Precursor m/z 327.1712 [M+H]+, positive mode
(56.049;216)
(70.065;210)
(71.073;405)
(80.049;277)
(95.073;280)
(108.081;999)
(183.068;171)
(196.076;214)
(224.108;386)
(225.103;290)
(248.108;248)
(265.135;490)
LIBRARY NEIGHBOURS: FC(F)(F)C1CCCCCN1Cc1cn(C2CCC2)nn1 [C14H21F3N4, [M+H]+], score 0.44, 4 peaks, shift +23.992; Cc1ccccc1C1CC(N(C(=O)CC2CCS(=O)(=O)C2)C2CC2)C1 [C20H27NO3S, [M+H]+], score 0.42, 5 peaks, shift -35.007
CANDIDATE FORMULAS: C12H22N8OS (+0.6 ppm), C16H23FN2O4 (-0.8 ppm), C19H22N2O3 (+2.7 ppm), C17H24F2N2S (+3.4 ppm), C10H27N6O2PS (-4.5 ppm); 20 CHNOPSFCl formulas within 5 ppm
FORMULA: C19H22N2O3
FRAGMENTS: 265.135 C17H17N2O+; 108.081 C7H10N+; 71.073 C4H9N+
CLASS: Organoheterocyclic compounds > Indoles and derivatives
NAME: Humantenmine
SMILES: C1C2N=C(CC)C3CC(OCC23)C12C(=O)N(OC)c1ccccc12
REPORTED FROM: Gelsemium elegans, Gelsemium sempervirens
INSTRUMENT: Orbitrap ID-X
COLLISION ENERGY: NCE 60%
